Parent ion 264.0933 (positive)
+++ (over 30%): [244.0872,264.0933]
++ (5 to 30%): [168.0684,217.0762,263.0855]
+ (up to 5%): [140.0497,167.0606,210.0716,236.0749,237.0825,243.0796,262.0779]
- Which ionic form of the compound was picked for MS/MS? [M+H]+
- Which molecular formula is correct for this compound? C16H10FN3
- For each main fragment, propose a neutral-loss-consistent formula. 263.0855 C16H10FN3+; 244.0872 C16H10N3+; 168.0684 C11H8N2+; 167.0606 C11H7N2+
- Which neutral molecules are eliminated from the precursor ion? FH (hydrogen fluoride) to 244.0872
- Name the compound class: Organoheterocyclic compounds > Indoles and derivatives > Pyridoindoles
- What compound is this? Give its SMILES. n1cc(-c2ccc3c(c2)[nH]c2ccncc23)ccc1F
- Instrument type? Orbitrap ID-X
- Which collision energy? NCE 60%
